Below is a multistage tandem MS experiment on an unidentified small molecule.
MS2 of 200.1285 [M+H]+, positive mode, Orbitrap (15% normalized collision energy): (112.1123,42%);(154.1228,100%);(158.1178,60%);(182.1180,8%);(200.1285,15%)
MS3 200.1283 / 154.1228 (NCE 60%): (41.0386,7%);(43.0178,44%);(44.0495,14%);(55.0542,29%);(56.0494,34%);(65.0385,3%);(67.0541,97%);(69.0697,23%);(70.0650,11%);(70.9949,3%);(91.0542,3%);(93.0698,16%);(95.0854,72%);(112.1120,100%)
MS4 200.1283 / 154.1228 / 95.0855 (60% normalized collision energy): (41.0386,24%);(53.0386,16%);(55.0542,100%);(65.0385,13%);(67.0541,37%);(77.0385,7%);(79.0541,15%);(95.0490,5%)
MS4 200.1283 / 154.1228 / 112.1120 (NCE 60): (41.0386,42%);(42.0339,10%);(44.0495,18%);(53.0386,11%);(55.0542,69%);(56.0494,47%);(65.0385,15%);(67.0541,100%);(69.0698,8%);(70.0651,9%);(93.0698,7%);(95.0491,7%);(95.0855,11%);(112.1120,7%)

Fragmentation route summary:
C10H18NO3+, minus CH2O2 gives C9H16NO+, minus C2H5NO gives C7H11+
C10H18NO3+, minus CH2O2 gives C9H16NO+, minus C2H2O gives C7H14N+
Formula: C10H17NO3
Smiles: CC(=O)NC1(C(=O)O)CCCCCC1
